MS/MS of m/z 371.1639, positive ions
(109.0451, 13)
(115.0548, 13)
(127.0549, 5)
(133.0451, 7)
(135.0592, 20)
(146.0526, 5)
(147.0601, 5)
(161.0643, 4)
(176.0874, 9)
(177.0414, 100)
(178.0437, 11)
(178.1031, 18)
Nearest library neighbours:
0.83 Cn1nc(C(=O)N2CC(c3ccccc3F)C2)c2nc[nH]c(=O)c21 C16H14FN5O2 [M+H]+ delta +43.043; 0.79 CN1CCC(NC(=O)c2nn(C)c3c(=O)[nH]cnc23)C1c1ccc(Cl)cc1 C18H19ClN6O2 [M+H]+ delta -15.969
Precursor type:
[M+H]+
Enter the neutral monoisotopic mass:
370.1554
Formula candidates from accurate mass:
C17H24ClFN4O2 (-1.5 ppm), C18H19FN6O2 (+3.4 ppm), C23H19FN4 (-7.4 ppm); 84 CHNOPSFCl formulas within 10 ppm
Formula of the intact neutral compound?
C18H19FN6O2
Which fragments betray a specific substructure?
109.0451 = fluorobenzyl
Assigned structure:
CN1CCC(NC(=O)c2nn(C)c3c(=O)[nH]cnc23)C1c1ccc(F)cc1
MS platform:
Bruker timsTOF Pro 2
Collision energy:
60 eV
CCS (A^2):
191.1
